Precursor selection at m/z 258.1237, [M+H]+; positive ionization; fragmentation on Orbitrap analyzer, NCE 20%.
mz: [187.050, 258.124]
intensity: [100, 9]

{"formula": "C14H15N3O2", "precursor_ion": "C14H16N3O2+", "rdbe": "9", "smiles": "Cc1nnc(-c2ccccc2C(=O)N2CCCC2)o1"}
